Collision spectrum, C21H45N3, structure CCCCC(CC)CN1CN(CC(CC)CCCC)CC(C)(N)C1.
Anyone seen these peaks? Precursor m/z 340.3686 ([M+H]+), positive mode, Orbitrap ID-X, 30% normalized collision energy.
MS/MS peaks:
{"mz": [44.0495,58.0651,140.1433,142.1590,156.1746,168.1747,170.1903,182.1905,184.2062,197.2013,199.2169,340.3666],
 "y": [3,34,14,5,100,15,6,4,3,4,14,5],
 "assignment": ["C2H6N+","C3H8N+","C9H18N+","C9H20N+","C10H22N+","C11H22N+","C11H24N+","C12H24N+","C12H26N+","C12H25N2+","C12H27N2+",""]}
